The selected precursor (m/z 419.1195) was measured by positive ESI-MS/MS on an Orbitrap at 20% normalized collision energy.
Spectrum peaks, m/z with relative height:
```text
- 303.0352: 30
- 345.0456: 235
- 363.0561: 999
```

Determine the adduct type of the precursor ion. [M+H]+
Determine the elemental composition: C21H23ClN2O3S
Annotated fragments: 363.0561 C17H16ClN2O3S+, 345.0456 C17H14ClN2O2S+
Any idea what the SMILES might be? c1cc(C2=NC(CC(=O)OC(C)(C)C)C(=O)Nc3sc(C)c(C)c32)ccc1Cl
